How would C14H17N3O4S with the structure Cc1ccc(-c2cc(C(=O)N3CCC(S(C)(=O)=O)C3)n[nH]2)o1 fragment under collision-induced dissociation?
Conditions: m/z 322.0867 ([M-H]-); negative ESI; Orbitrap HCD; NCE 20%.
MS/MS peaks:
322.0865 26 "C14H16N3O4S-", 242.0934 21 "C13H12N3O2-", 190.0622 16 "C9H8N3O2-", 78.9859 100 "CH3O2S-", 63.9624 7 "O2S-"
